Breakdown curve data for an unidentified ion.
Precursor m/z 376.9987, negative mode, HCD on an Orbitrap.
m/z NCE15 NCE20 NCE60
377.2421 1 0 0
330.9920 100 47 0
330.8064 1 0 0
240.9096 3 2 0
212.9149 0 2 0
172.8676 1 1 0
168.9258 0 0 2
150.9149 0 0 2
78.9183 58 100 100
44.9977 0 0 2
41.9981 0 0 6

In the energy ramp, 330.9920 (C11H12BrN2O5-) starts as the base peak and 78.9183 (Br-) ends as it.
Adduct	[M+HCOO]-
Formula	C11H13BrN2O5
Smiles	O=c1[nH]c(=O)n(C2CC(O)C(CO)O2)cc1C=CBr
Name	Brivudine
